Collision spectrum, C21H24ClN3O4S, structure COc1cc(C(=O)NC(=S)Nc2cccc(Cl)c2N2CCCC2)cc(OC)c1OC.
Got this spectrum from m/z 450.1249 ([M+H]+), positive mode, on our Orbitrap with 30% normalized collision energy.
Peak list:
+ 0-5%: m/z 169.0859 [C9H13O3+]
++ 5-30%: m/z 184.9934 [C7H6ClN2S+], 195.0655 [C10H11O4+], 196.9934 [C8H6ClN2S+], 212.0917 [C10H14NO4+]
+++ 30-100%: m/z 239.0401 [C11H12ClN2S+]
